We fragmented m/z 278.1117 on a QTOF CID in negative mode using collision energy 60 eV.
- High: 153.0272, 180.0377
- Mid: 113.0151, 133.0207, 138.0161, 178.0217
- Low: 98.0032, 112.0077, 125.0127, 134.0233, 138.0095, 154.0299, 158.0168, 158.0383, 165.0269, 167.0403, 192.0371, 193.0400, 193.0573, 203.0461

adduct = [M-H]-
neutral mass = 279.1183
formula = C14H15F2N3O
smiles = OC1CCC(CNc2cnc3cc(F)c(F)cc3n2)C1
